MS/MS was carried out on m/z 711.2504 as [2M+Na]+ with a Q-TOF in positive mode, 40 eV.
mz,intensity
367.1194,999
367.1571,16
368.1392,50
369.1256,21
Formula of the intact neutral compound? C17H20N4O2S.
